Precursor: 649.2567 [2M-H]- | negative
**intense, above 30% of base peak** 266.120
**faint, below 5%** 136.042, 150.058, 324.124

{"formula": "C19H19NO4", "groups": "carboxylic acid, amide, benzene ring", "smiles": "N1(C(=O)c2cccc(OCC(=O)O)c2)Cc2ccccc2CC1C", "instrument": "Bruker timsTOF Pro 2", "collision_energy": "60 eV", "ccs": "243.6"}
